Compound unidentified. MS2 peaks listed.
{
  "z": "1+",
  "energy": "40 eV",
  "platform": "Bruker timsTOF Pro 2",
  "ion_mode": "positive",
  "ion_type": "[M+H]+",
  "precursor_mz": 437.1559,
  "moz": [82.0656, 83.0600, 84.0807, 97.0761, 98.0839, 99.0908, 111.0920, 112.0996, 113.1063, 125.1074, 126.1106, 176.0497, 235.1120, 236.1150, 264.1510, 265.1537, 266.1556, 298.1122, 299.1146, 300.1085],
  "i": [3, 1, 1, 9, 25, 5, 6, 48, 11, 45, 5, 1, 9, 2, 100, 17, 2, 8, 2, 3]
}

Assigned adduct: [M+H]+. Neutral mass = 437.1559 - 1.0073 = 436.1486 Da.
Elemental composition C21H23ClF2N4O2 (+2.0 ppm, RDBE 11), picked from 229 formulas within 10 ppm.
Here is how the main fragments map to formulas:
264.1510 C14H19FN3O+, loss of C7H5ClFNO
125.1074 C7H13N2+, loss of C14H11ClF2N2O2
112.0996 C6H12N2+, loss of C15H12ClF2N2O2
98.0839 C5H10N2+, loss of C16H14ClF2N2O2
97.0761 C5H9N2+, loss of C16H15ClF2N2O2
Assign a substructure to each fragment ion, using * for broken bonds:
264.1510 *C(C)N1CCN(CC(=O)Nc2cccc(F)c2)CC1
125.1074 *CN1CCN(C(*)C)CC1
112.0996 *C(C)N1CCN(*)CC1
98.0839 *CN1CCN(*)CC1
Annotation: C1CN(CC(=O)Nc2cccc(F)c2)CCN1C(C)C(=O)Nc1ccc(F)cc1Cl, C21H23ClF2N4O2
